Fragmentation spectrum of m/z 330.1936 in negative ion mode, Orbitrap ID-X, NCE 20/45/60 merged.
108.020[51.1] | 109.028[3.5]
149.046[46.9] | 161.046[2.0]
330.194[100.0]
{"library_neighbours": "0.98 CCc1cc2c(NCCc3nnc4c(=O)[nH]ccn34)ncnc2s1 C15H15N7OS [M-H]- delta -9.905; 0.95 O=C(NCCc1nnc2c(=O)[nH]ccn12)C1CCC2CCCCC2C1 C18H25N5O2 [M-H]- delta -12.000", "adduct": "[M-H]-", "formula": "C17H25N5O2", "precursor_ion": "C17H24N5O2-", "fragments": "149.046 C6H5N4O-", "groups": "amide", "smiles": "CC(C)C1CCC(C(=O)NCCc2nnc3c(=O)[nH]ccn23)CC1"}
